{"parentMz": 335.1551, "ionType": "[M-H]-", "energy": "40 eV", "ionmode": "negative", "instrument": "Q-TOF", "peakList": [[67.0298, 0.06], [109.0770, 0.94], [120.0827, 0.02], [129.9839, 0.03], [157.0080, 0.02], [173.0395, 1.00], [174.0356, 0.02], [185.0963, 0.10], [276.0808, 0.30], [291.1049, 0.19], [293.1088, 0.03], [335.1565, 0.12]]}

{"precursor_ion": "C16H23N4O2S-", "formula": "C16H24N4O2S", "groups": "tertiary amine, aniline nitrogen, sulfonamide, benzene ring, pyrazole", "smiles": "Cc1ccc(CN(C)C)cc1NS(=O)(=O)c1cnn(C(C)C)c1"}
